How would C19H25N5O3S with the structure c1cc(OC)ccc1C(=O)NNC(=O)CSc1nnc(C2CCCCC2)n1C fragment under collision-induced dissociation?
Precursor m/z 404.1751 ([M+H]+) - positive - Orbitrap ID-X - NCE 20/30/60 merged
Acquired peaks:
up to 5%: [67.054 [C5H7+], 77.039 [C6H5+], 83.085 [C6H11+], 95.049 [C6H7O+], 95.085, 105.044 [C6H5N2+], 125.060, 149.071 [C8H9N2O+], 207.076 [C10H11N2O3+]]
5 to 30%: [137.107, 189.066 [C10H9N2O2+], 198.106 [C9H16N3S+], 386.165 [C19H24N5O2S+]]
over 30%: [135.044 [C8H7O2+], 238.101 [C11H16N3OS+], 404.175 [C19H26N5O3S+]]
